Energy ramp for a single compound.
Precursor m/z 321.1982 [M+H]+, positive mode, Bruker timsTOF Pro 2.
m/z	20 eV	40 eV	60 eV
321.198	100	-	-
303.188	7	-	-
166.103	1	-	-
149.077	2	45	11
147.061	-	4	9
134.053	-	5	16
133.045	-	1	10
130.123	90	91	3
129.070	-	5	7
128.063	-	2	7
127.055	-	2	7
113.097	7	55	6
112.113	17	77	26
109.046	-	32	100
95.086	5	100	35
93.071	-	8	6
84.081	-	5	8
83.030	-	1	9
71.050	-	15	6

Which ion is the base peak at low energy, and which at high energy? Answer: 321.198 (C18H26FN2O2+) and 109.046 (C7H6F+), respectively.
Q: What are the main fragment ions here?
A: 149.077 C10H10F+; 134.053 C9H7F+; 133.045 C9H6F+; 130.123 C7H16NO+; 113.097 C7H13O+; 112.113 C7H14N+; 109.046 C7H6F+; 95.086 C7H11+
Q: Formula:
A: C18H25FN2O2
Q: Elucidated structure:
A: CCC1(CO)CCCN1C(=O)NC1CC(c2ccccc2F)C1
